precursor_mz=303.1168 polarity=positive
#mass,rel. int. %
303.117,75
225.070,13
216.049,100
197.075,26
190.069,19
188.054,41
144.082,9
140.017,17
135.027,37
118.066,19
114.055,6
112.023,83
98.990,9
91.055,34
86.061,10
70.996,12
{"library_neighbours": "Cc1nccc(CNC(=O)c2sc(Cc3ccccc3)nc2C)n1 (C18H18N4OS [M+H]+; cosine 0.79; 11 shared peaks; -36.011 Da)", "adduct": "[M+H]+", "candidate_formulas": "C16H18N2O2S (+2.1 ppm), C9H23N2O5PS (+9.9 ppm), C11H16F2N6S (-9.9 ppm); 49 CHNOPSFCl formulas within 10 ppm", "formula": "C16H18N2O2S", "smiles": "c1(C(=O)N2CCC(O)C2)sc(Cc2ccccc2)nc1C", "instrument": "Bruker timsTOF Pro 2", "collision_energy": "40 eV", "ccs": "174.0"}
